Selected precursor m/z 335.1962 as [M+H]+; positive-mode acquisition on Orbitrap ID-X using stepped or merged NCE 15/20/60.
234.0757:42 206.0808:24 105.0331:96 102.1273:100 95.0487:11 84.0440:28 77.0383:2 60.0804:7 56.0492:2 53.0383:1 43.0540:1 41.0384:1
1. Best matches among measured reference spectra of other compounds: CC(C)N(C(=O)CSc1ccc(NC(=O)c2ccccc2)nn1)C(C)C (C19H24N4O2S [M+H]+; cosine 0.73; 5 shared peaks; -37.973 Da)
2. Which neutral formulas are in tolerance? C18H26N2O4 (-1.0 ppm), C18H32ClFS (-2.4 ppm), C13H26F4N2O3 (+2.9 ppm), C9H25F3N8S (+4.3 ppm), C11H23F5N6 (-4.5 ppm); 14 CHNOPSFCl formulas within 5 ppm
3. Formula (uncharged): C18H26N2O4
4. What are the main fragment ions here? 234.0757 C12H12NO4+, 206.0808 C11H12NO3+, 105.0331 C7H5O+, 102.1273 C6H16N+, 95.0487 C6H7O+, 84.0440 C4H6NO+, 60.0804 C3H10N+
5. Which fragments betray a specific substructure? 105.0331 = benzoyl
6. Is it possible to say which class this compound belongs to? Amino acids, peptides, and analogues
7. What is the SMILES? CCCN(CCC)C(=O)C(CCC(=O)O)NC(=O)c1ccccc1
8. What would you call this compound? proglumide
